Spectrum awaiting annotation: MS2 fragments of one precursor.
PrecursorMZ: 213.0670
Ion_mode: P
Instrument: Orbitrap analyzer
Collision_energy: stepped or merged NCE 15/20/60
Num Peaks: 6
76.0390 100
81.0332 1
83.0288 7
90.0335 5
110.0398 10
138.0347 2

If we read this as [M+H]+, the neutral should be 213.0670 - 1.0073 = 212.0597 Da.
5 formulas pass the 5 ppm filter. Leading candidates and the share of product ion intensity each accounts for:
C9H9FN2O3 0.0 ppm, 100%
C6H14Cl2N4 +0.8 ppm, 0%
C7H11F3N2S +1.0 ppm, 5%
C10H13O3P -2.4 ppm, 1%
C11H13ClO2 -3.2 ppm, 1%
No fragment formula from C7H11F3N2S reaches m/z 76.0390, yet C9H9FN2O3 explains it as C2H6NO2+.
Given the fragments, C9H9FN2O3 is the most plausible formula (0.0 ppm; RDBE 6).
My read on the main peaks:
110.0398 C6H5FN+, loss of C3H5NO3
90.0335 C6H4N+, loss of C3H6FNO3
76.0390 C2H6NO2+, loss of C7H4FNO
Thus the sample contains 2-{[(2-fluorophenyl)carbamoyl]amino}acetic acid (C9H9FN2O3), drawn as O=C(O)CNC(=O)Nc1ccccc1F.
